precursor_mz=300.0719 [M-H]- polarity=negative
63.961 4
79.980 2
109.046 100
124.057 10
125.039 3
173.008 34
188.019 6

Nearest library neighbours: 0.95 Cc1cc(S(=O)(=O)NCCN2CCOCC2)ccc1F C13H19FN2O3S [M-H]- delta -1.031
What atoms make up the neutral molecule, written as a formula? C13H16FNO4S
Top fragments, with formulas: 188.019 C7H7FNO2S-, 173.008 C7H6FO2S-, 109.046 C7H6F-, 63.961 O2S-
SMILES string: Cc1cc(S(=O)(=O)N2CCC(C)(C(=O)O)C2)ccc1F
What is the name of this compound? 1-(4-fluoro-3-methylbenzenesulfonyl)-3-methylpyrrolidine-3-carboxylic acid
Instrument: Bruker timsTOF Pro 2
Which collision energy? 60 eV
CCS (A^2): 161.3
